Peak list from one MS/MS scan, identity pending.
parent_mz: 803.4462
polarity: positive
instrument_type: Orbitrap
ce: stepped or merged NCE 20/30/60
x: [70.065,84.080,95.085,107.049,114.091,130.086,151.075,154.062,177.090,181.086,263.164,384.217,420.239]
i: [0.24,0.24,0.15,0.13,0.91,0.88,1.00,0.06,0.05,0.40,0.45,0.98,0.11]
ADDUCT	[M+H]+
NEUTRAL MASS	802.4404
PRECURSOR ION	C46H63N2O10+
FRAGMENTS	384.217 C23H30NO4+, 151.075 C9H11O2+, 114.091 C6H12NO+
DIAGNOSTIC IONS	107.049 = hydroxybenzyl, 84.080 = tetrahydropyridinium (piperidine type)
FORMULA	C46H62N2O10
RDBE	17
GROUPS	ester, amide, methoxy, tertiary amine, benzene ring, piperidine, morpholine
SMILES	COc1ccc(CCC(OC(=O)C2CCCCN2C(=O)C(c2cc(OC)c(OC)c(OC)c2)C2CCCCC2)c2cccc(OCCN3CCOCC3)c2)cc1OC
NAME	SAFit2
